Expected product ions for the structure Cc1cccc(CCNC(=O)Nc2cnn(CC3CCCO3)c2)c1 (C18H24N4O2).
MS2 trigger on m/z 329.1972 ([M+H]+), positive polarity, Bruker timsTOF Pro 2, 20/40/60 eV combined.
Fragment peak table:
85.0652 63 C5H9O+
91.0546 94 C7H7+
110.0353 50 C4H4N3O+
117.0701 63 C9H9+
119.0858 511 C9H11+
136.1124 132 C9H14N+
194.0927 466 C9H12N3O2+
329.1978 999 C18H25N4O2+
Collision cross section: 184.0
